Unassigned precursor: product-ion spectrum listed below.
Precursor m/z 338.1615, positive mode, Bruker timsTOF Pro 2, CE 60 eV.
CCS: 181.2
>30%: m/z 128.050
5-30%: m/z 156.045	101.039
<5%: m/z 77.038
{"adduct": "[M+H]+", "formula": "C18H19N5O2", "groups": "amide, methoxy, benzene ring, pyridine, pyrrolidine", "smiles": "COC1CC(c2nncn2C)N(C(=O)c2cncc3ccccc23)C1"}
